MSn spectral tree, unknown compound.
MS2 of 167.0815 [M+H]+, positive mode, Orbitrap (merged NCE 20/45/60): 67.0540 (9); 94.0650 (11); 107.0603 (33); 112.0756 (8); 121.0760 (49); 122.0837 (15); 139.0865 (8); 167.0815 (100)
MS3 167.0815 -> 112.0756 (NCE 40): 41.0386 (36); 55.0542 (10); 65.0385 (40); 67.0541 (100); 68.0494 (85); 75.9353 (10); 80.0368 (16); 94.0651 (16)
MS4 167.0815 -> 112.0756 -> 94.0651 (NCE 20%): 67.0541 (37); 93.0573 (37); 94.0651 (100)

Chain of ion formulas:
C8H11N2O2+ -(C2HNO)-> C6H10NO+ -(H2O)-> C6H8N+
{"formula": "C8H10N2O2", "name": "2-methyl-2-(pyrimidin-5-yl)propanoic acid", "smiles": "CC(C)(C(=O)O)c1cncnc1"}
